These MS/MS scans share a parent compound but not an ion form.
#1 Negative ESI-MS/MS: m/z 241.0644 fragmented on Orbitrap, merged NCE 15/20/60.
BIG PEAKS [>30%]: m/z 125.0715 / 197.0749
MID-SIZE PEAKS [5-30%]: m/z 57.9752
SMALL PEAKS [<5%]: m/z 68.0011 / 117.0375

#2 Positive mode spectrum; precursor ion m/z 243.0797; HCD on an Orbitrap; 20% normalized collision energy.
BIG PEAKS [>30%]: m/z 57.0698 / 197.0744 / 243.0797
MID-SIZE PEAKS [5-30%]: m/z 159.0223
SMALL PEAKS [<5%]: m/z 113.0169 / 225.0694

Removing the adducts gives 242.0717 from 241.0644 as [M-H]-; 242.0724 from 243.0797 as [M+H]+.
FORMULA	C10H14N2O3S
FRAGMENTS	from the [M+H]+ precursor, 197.0744 C9H13N2OS+; 159.0223 C5H7N2O2S+; 57.0698 C4H9+
SMILES	CC(C)(C)C(=O)Nc1nc(CC(=O)O)cs1
